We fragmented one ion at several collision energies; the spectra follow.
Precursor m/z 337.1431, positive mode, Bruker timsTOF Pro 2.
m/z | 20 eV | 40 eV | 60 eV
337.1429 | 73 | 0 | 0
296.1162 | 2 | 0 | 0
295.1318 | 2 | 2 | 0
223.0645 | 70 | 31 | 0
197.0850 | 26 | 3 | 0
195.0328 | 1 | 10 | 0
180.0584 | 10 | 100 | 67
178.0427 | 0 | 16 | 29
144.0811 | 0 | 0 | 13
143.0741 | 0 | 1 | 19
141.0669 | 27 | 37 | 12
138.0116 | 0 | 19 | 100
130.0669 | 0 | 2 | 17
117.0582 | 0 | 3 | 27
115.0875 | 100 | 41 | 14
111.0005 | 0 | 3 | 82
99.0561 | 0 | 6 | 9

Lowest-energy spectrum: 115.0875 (C5H11N2O+) on top. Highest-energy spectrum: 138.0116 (C7H5ClN+) on top.
1. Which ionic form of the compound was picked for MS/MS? [M+H]+
2. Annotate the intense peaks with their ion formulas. 223.0645 C11H12ClN2O+; 197.0850 C10H14ClN2+; 195.0328 C9H8ClN2O+; 180.0584 C10H11ClN+; 178.0427 C10H9ClN+; 144.0811 C10H10N+; 143.0741 C10H9N+; 141.0669 C6H9N2O2+
3. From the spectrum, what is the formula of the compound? C16H21ClN4O2
4. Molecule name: N-[1-(4-chlorophenyl)pyrrolidin-3-yl]-3-acetamidoazetidine-1-carboxamide
5. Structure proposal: C1C(NC(C)=O)CN1C(=O)NC1CCN(c2ccc(Cl)cc2)C1
